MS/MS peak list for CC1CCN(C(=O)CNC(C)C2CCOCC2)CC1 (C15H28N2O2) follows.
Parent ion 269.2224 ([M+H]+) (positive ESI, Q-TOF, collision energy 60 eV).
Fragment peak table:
# > 30 %
100.112
# 5–30 %
67.054,77.038,79.054,81.070,93.070,95.086,111.081
Collision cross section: 171.1
